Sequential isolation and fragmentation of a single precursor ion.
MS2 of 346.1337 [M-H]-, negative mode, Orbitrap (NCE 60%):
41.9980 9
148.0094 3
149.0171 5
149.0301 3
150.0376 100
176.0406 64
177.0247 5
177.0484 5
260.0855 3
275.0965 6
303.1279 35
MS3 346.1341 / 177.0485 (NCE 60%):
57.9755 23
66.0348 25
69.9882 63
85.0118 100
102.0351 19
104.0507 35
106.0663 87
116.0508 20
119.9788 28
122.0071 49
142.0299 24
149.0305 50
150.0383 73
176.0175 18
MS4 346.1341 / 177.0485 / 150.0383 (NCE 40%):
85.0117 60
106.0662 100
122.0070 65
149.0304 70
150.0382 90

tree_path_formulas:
C16H20N5O2S-, minus C7H11N3O2 gives C9H9N2S-, minus CHN gives C8H8NS-
Q: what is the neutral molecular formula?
C16H21N5O2S
Name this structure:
2-[3-(carbamoylamino)pyrrolidin-1-yl]-N-(3-cyano-4,5,6,7-tetrahydro-1-benzothiophen-2-yl)acetamide
Suggested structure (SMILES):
N#Cc1c(NC(=O)CN2CCC(NC(N)=O)C2)sc2c1CCCC2
